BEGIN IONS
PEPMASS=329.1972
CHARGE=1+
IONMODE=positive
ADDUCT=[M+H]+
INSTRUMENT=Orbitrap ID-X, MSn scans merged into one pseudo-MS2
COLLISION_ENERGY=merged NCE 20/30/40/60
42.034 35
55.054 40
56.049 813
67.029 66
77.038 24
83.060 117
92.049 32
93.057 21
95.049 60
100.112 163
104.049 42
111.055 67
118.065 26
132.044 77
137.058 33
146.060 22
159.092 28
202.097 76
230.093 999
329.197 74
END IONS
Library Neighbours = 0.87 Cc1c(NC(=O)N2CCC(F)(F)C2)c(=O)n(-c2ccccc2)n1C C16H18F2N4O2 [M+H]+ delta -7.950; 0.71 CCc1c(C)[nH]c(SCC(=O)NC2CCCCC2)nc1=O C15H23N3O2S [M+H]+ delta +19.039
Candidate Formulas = C18H24N4O2 (0.0 ppm), C10H26ClFN8O (-0.9 ppm), C18H32OS2 (+1.4 ppm), C17H28O6 (+4.1 ppm), C15H30F2O3S (+4.7 ppm); 16 CHNOPSFCl formulas within 5 ppm
Formula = C18H24N4O2
Fragments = 230.093 C12H12N3O2+; 202.097 C11H12N3O+; 100.112 C6H14N+; 83.060 C4H7N2+; 56.049 C3H6N+
Smiles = N(C(=O)N1CCC(C)CC1)c1c(C)n(C)n(-c2ccccc2)c1=O
